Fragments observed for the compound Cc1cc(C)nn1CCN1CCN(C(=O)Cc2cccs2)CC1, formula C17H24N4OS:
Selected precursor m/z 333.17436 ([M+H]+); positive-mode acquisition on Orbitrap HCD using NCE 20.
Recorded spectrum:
**INTENSE** 237.10564 [C12H17N2OS+] 333.17407 [C17H25N4OS+]
**MODERATE** 113.10719 [C6H13N2+] 209.17615 [C11H21N4+]
